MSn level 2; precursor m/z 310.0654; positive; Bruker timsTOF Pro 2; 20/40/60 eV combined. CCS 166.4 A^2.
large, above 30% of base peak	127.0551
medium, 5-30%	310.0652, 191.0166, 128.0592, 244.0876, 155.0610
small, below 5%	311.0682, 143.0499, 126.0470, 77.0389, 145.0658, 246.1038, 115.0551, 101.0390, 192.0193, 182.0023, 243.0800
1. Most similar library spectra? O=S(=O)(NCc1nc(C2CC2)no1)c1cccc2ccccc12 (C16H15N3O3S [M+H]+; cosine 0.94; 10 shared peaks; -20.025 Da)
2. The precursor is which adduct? [M+H]+
3. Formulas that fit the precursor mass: C12H14ClF2NO4 (+0.6 ppm), C16H11N3O2S (+3.0 ppm), C8H7F4N7O2 (-5.2 ppm), C10H13ClF5NO2 (+8.5 ppm); 63 CHNOPSFCl formulas within 10 ppm
4. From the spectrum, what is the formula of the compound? C16H11N3O2S
5. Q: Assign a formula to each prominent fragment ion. 191.0166 C10H7O2S+; 127.0551 C10H7+; 126.0470 C10H6+
6. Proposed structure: N#Cc1cccnc1NS(=O)(=O)c1cccc2ccccc12
